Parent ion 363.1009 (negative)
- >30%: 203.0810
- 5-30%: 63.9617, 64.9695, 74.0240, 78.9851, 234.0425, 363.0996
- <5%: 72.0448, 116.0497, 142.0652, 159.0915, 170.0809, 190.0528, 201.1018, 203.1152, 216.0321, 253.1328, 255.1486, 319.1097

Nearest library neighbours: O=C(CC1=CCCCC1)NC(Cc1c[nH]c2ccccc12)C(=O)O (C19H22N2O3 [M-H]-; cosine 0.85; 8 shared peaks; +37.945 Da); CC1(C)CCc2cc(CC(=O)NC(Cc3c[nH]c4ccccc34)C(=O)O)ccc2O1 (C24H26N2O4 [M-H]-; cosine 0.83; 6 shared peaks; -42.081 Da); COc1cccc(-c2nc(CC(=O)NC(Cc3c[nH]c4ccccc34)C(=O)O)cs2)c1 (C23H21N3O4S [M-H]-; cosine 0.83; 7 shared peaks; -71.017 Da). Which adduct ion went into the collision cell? [M-H]-. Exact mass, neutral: 364.1093. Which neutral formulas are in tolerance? C20H25ClS2 (-1.2 ppm), C13H14ClFN10 (+1.7 ppm), C16H23F2O3PS (+2.2 ppm), C17H20N2O5S (-3.1 ppm), C15H14F2N6O3 (-3.8 ppm); 63 CHNOPSFCl formulas within 5 ppm. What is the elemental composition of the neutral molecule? C17H20N2O5S. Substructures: carboxylic acid; amide; sulfone; benzene ring; indole. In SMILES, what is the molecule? O=C(CC1CCS(=O)(=O)C1)NC(Cc1c[nH]c2ccccc12)C(=O)O. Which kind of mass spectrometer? Orbitrap ID-X. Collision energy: 30% (normalized).
